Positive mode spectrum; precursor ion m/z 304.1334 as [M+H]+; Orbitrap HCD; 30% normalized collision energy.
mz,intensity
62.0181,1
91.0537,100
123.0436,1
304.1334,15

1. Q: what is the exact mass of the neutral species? 303.1259
2. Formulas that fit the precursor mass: C20H17NO2 (+0.6 ppm), C9H22FN3O5S (-1.0 ppm), C10H15F2N7O2 (+2.0 ppm), C14H23Cl2N3 (-2.6 ppm), C8H20F2N5O3P (-3.5 ppm); 19 CHNOPSFCl formulas within 5 ppm
3. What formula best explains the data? C20H17NO2
4. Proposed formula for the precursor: C20H18NO2+
5. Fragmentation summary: 91.0537 C7H7+
6. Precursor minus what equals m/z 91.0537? C13H11NO2
7. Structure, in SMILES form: c1ccccc1Cn1c2c(c3ccccc3c1=O)C(=O)CCC2
